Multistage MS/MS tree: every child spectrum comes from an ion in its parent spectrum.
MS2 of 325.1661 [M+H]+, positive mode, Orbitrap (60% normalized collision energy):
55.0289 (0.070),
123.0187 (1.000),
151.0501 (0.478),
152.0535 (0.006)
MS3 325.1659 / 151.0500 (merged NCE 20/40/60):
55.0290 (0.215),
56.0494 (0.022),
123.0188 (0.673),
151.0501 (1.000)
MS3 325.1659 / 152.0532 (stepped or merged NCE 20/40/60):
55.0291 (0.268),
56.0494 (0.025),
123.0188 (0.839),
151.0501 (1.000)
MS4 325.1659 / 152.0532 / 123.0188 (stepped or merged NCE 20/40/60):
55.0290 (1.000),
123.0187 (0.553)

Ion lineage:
C18H21N4O2+, minus C11H14N2 gives C7H7N2O2+
FORMULA: C18H20N4O2
SMILES: c12ccccc1N(C1CC1)CCN2C(=O)c1cnn2c1OCCC2
